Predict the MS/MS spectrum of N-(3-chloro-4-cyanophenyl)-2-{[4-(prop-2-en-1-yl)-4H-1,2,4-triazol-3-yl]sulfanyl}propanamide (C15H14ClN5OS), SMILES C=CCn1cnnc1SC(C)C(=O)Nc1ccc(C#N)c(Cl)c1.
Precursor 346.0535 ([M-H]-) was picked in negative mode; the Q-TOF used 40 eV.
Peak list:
mz,intensity
140.0287,100
98.9896,65
151.0073,56
108.0569,55
205.0180,39
176.0016,18
167.9682,11
258.0557,7
115.0297,7
193.9829,5
81.0452,4
113.0164,3
151.9905,3
189.9932,2
